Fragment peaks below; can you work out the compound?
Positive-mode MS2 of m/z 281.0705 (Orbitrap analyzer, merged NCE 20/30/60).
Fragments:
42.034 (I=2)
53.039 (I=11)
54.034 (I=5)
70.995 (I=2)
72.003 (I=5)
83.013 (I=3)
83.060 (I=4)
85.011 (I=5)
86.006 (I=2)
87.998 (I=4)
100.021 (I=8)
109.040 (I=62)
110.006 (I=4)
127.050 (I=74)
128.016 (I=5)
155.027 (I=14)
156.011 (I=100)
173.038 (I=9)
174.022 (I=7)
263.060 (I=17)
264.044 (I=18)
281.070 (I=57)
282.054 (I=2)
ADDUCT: [M+H]+
NEUTRAL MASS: 280.0630
PRECURSOR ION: C11H13N4O3S+
FRAGMENTS: 264.044 C11H10N3O3S+; 156.011 C6H6NO2S+; 109.040 C5H5N2O+
NEUTRAL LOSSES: H3N (ammonia) to 264.044
FORMULA: C11H12N4O3S
RDBE: 8
GROUPS: carboxylic acid, amide, pyrazole, thiazole
SMILES: Cc1cc(C(=O)NCc2nc(C)c(C(=O)O)s2)n[nH]1
